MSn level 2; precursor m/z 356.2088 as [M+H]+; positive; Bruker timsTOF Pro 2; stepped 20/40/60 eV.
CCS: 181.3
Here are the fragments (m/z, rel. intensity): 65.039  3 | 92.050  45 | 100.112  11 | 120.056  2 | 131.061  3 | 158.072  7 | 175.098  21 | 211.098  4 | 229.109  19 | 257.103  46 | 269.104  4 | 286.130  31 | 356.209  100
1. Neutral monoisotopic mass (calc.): 355.2008
2. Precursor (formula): C19H26N5O2+
3. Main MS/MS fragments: 286.130 C14H16N5O2+, 257.103 C13H13N4O2+, 92.050 C6H6N+
4. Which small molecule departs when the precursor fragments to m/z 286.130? C5H10
5. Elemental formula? C19H25N5O2
6. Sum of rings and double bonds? 10
7. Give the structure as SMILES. CCC(CC)N1CC(C(=O)Nc2cnn(Cc3ccccn3)c2)CC1=O
